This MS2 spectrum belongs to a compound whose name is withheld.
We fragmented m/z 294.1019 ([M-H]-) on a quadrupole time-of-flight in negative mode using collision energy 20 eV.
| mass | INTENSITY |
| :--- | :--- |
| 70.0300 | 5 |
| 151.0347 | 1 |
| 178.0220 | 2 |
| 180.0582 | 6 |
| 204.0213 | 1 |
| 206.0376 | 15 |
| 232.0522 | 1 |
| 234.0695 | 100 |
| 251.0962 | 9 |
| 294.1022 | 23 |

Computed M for [M-H]-: 294.1019 + 1.0073 = 295.1092
Formula: C14H18ClN3O2, +1.4 ppm, RDBE 7 (one of 32 candidates at 10 ppm).
Product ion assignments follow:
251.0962 C13H16ClN2O-, loss of isocyanic acid (CHNO)
234.0695 C13H13ClNO-, loss of CH4N2O
206.0376 C11H9ClNO-, loss of C3H8N2O
180.0582 C10H11ClN-, loss of C4H6N2O2
70.0300 C3H4NO-, loss of C11H13ClN2O
Putative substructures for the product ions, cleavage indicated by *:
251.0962 *NC(=O)CCN(Cc1ccc(Cl)cc1)C1CC1
234.0695 *C(=O)CCN(Cc1ccc(Cl)cc1)C1CC1
180.0582 *N(Cc1ccc(Cl)cc1)C1CC1
70.0300 *CCC(=O)N*
The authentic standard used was (3-{[(4-chlorophenyl)methyl](cyclopropyl)amino}propanoyl)urea, C14H18ClN3O2, SMILES NC(=O)NC(=O)CCN(Cc1ccc(Cl)cc1)C1CC1.
